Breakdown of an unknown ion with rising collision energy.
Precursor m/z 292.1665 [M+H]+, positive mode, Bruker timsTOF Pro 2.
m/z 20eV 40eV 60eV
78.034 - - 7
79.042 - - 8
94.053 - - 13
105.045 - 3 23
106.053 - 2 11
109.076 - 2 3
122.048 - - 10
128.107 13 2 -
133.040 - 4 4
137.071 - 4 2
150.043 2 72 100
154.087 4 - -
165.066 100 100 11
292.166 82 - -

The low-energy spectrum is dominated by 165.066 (C8H9N2O2+), the high-energy spectrum by 150.043 (C7H6N2O2+).
{"formula": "C15H21N3O3", "smiles": "COc1ncc(C)cc1NC(=O)N1CCC2(CCOC2)C1", "name": "N-(2-methoxy-5-methylpyridin-3-yl)-2-oxa-7-azaspiro[4.4]nonane-7-carboxamide"}
